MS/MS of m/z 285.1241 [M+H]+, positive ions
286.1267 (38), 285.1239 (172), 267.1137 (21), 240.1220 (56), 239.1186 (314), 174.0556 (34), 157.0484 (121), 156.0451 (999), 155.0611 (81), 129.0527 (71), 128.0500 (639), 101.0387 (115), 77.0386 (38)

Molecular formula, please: C16H16N2O3. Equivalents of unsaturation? 10. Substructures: carboxylic acid, amide, benzene ring, pyridine. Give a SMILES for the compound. O=C(NC1(C(=O)O)CCCC1)c1cccc2cccnc12. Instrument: Bruker timsTOF Pro 2. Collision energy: stepped 20/40/60 eV. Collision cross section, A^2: 165.7.
